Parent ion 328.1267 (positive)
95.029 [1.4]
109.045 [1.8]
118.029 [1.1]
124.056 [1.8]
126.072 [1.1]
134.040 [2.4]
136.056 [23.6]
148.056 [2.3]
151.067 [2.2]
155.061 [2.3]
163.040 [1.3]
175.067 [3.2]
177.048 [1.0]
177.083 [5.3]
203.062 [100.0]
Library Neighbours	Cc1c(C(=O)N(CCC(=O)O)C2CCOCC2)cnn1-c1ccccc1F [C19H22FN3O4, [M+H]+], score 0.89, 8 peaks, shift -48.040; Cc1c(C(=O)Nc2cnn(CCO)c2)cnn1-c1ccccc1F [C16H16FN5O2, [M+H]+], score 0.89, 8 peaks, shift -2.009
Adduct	[M+H]+
Formula	C18H15F2N3O
Fragments	203.062 C11H8FN2O+; 177.083 C10H10FN2+; 175.067 C10H8FN2+; 136.056 C8H7FN+
Smiles	Cc1c(F)cccc1NC(=O)c1cnn(-c2ccccc2F)c1C
Name	N-(3-fluoro-2-methylphenyl)-1-(2-fluorophenyl)-5-methyl-1H-pyrazole-4-carboxamide
Instrument	Bruker timsTOF Pro 2
Collision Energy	40 eV
Ccs	176.8
